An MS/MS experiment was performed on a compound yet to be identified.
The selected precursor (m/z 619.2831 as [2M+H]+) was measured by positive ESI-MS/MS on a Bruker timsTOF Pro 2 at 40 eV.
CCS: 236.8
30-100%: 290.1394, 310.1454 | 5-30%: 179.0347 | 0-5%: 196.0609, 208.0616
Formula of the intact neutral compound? C16H20FNO4
What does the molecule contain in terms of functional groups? carboxylic acid; amide; benzene ring
Putative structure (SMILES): O=C(O)COc1cccc(C(=O)NCC2CCCC(F)C2)c1
